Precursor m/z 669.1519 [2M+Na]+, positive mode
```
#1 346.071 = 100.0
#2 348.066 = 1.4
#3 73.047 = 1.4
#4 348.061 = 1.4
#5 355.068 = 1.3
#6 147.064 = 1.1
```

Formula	C13H16F3NO3S
Precursor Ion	C26H32F6N2NaO6S2+
Smiles	CCN(CC1CCOC1)S(=O)(=O)c1cc(F)c(F)cc1F
Instrument	Bruker timsTOF Pro 2
Collision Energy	40 eV
Ccs	236.9
